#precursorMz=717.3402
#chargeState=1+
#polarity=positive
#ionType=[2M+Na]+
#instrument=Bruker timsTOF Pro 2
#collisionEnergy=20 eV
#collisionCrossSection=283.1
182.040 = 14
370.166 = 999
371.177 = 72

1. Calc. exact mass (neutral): 347.1758
2. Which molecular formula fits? C17H22FN5O2
3. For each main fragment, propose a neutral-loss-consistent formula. 370.166 C17H22FN5NaO2+
